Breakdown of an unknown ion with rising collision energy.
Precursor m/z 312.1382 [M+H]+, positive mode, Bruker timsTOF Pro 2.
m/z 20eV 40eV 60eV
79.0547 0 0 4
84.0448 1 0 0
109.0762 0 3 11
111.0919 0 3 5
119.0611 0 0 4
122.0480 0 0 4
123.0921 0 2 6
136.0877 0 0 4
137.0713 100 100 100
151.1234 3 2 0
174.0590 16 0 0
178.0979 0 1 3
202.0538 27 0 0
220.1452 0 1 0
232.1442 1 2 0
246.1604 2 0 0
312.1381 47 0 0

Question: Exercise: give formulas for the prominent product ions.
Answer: 202.0538 C8H12NO3S+; 174.0590 C7H12NO2S+; 137.0713 C7H9N2O+; 109.0762 C6H9N2+
Question: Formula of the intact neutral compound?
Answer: C14H21N3O3S
Question: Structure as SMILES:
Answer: C=CCN(C(=O)c1c(C)nn(C)c1C)C1CCS(=O)(=O)C1
